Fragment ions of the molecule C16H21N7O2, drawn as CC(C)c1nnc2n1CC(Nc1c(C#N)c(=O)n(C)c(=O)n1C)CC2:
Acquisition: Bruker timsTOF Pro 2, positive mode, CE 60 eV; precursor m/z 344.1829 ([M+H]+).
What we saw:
164.119 999
150.103 507
148.088 365
107.025 299
136.088 254
122.072 210
137.095 196
149.096 187
125.096 162
162.067 136
138.103 130
95.061 100
110.072 77
134.072 71
78.035 63
82.030 62
162.103 60
176.082 57
219.088 52
108.056 52
